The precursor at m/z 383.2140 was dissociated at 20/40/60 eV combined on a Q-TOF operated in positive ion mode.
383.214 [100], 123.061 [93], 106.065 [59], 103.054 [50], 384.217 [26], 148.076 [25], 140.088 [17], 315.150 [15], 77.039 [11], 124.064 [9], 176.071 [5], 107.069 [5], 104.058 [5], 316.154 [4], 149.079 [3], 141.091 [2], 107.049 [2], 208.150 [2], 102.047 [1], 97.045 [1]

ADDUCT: [M+H]+
FORMULA: C23H27FN2O2
DIAGNOSTIC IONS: 77.039 = phenyl
GROUPS: amide, benzene ring, aryl fluoride
NAME: N-cyclopentyl-2-(4-acetamidophenyl)-N-[2-(4-fluorophenyl)ethyl]acetamide
SMILES: CC(=O)Nc1ccc(CC(=O)N(CCc2ccc(F)cc2)C2CCCC2)cc1
